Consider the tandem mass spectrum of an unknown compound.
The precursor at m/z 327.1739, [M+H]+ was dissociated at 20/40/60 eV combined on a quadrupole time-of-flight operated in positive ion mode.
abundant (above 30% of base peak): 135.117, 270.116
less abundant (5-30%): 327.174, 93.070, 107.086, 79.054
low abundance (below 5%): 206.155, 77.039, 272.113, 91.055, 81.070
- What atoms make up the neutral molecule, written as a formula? C16H26N2O3S
- Identify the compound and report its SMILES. C1CC1NS(=O)(=O)CCNC(=O)C12CC3CC(CC(C3)C1)C2
